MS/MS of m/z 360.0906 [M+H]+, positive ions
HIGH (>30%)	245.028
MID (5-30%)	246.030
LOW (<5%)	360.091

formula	C18H17NO5S
precursor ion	C18H18NO5S+
smiles	O=C(O)C1CCCN1C(=O)c1ccc(-c2ccc3c(c2)OCCO3)s1
instrument	Bruker timsTOF Pro 2
collision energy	20 eV
ccs	263.2
